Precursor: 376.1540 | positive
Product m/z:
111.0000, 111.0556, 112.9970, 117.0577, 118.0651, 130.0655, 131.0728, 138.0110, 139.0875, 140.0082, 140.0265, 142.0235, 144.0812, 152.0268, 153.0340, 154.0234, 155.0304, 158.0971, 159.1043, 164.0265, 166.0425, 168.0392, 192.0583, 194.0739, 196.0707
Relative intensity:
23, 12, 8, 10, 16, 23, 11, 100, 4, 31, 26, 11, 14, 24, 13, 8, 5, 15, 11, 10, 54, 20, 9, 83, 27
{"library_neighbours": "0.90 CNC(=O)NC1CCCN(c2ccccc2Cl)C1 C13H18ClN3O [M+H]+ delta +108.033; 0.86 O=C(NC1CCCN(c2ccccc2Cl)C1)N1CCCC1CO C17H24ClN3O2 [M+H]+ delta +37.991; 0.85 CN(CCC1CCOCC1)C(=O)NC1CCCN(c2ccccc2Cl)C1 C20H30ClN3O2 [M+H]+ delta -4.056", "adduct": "[M+H]+", "formula": "C18H22ClN5O2", "groups": "aniline nitrogen; urea; benzene ring; piperidine; aryl chloride", "smiles": "Cc1noc(C2CN(C(=O)NC3CCCN(c4ccccc4Cl)C3)C2)n1", "instrument": "Bruker timsTOF Pro 2", "collision_energy": "60 eV", "ccs": "191.3"}
